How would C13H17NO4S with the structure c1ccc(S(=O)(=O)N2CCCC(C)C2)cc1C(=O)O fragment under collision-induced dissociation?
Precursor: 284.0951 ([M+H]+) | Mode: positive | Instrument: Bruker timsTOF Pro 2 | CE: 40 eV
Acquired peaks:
{"ms2": [[84.0807, 100], [98.0965, 71], [121.0286, 23], [70.0647, 11], [184.9896, 3], [149.0356, 2]]}
CCS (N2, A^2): 161.2
